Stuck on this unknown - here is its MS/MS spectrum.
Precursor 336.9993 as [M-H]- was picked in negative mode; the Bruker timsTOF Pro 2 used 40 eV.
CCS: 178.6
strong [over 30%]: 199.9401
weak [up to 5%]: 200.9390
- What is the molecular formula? C13H11ClN4OS2
- Putative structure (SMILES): c1(Cl)ccc(-c2ncc(C(=O)NCCn3cccn3)s2)s1
